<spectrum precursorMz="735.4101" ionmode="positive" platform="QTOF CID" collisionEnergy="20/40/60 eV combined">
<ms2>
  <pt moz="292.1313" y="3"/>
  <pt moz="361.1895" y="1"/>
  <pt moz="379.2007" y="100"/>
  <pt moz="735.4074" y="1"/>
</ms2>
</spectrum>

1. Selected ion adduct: [2M+Na]+
2. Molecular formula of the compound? C21H28N2O3
3. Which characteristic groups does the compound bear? amide, alcohol, methoxy, tertiary amine, benzene ring, piperidine
4. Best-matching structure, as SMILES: COc1ccc2cc(CN3CCCC(O)(CC(=O)N(C)C)C3)ccc2c1
